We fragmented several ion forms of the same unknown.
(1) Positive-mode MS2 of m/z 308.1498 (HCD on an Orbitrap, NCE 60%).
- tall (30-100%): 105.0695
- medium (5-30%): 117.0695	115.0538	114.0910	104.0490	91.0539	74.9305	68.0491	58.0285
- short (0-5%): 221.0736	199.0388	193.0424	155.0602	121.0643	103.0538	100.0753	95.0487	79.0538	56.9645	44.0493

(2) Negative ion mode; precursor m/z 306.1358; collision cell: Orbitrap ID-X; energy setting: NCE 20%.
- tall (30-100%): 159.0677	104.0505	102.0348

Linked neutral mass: 307.1425 from 308.1498 as [M+H]+, 307.1431 from 306.1358 as [M-H]-
Determine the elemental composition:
C17H17N5O
Identify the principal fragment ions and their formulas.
from the [M+H]+ precursor, 105.0695 C8H9+, 104.0490 C7H6N+, 91.0539 C7H7+, 68.0491 C4H6N+, 58.0285 C2H4NO+
Propose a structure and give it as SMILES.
c1ccccc1C(C)NC(=O)Cn1nnc(-c2ccccc2)n1
